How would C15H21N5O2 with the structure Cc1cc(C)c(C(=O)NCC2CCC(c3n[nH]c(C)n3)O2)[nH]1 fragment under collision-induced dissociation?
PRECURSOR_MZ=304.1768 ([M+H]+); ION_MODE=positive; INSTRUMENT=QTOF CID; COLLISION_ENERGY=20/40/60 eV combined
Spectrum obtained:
84.056:3 94.066:5 96.081:2 110.072:3 124.088:2 136.088:4 138.103:2 148.088:18 165.114:7 166.099:18 183.125:100 209.104:13 304.177:14
